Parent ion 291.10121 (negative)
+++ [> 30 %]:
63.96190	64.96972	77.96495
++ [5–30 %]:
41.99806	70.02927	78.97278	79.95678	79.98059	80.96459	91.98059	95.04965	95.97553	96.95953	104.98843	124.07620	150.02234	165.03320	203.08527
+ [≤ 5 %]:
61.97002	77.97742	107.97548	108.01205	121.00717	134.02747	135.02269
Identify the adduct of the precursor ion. [M-H]-
Formulas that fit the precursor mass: C14H25ClS2 (-0.5 ppm), C12H21FN2OS2 (+1.9 ppm), C13H21ClO5 (+2.5 ppm), C11H20N2O5S (-2.8 ppm), C7H13F5N6O (+4.7 ppm); 22 CHNOPSFCl formulas within 5 ppm
So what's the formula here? C11H20N2O5S
Determine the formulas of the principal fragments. 165.03320 C4H9N2O3S-, 124.07620 C7H10NO-, 95.04965 C6H7O-, 91.98059 CH2NO2S-, 79.95678 O3S-, 77.96495 NO2S-, 64.96972 HO2S-, 63.96190 O2S-
Best-matching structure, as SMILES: O=C(O)CCC1CCN(S(=O)(=O)N2CCOCC2)C1
Which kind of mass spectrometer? Orbitrap ID-X
Collision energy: NCE 60%
